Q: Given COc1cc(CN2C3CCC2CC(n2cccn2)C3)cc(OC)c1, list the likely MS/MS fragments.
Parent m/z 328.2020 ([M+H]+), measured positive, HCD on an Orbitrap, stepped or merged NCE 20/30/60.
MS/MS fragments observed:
(91.0538 7%)
(110.0961 3%)
(119.0849 2%)
(121.0645 5%)
(150.0908 6%)
(151.0751 100%)
(260.1644 64%)
(328.2020 73%)
